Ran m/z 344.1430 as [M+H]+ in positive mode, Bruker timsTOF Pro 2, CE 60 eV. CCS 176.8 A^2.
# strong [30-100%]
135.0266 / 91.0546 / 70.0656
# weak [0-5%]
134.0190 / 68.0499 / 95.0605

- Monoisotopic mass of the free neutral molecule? 343.1354
- Elemental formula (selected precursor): C18H22N3O2S+
- What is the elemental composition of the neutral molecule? C18H21N3O2S
- What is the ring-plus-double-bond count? 10
- SMILES: CC(C)c1nc(C2CCCN2C(=O)C2Cc3ccccc3S2)no1
